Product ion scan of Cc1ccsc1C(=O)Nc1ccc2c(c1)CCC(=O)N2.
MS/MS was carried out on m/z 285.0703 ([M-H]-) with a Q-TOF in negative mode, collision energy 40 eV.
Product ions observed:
Ion m/z	70.996	96.004	97.012	157.041	159.055	185.037	187.051
I(rel)	18	3	90	4	3	8	100
CCS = 170.2
